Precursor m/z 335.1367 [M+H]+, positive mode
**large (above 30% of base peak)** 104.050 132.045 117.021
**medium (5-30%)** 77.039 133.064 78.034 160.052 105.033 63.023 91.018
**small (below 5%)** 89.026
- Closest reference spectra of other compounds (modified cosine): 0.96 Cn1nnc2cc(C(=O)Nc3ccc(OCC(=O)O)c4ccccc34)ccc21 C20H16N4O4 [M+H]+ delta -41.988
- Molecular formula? C16H14N8O
- Peaks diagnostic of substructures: 105.033 = benzoyl; 77.039 = phenyl
- Proposed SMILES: Cn1nnc2cc(C(=O)Nc3ccc(Cc4nnn[nH]4)cc3)ccc21
- Name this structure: 1-methyl-N-{4-[(1H-1,2,3,4-tetrazol-5-yl)methyl]phenyl}-1H-1,2,3-benzotriazole-5-carboxamide
- Which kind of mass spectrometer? Bruker timsTOF Pro 2
- Energy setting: 60 eV
- CCS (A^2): 173.4
